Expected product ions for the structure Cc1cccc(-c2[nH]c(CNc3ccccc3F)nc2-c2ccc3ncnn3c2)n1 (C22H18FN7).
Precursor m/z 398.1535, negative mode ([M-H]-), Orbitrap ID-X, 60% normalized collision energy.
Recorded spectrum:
mass/charge int ion
110.041 999 C6H5FN-
90.035 84 C6H4N-
287.105 36 C16H11N6-
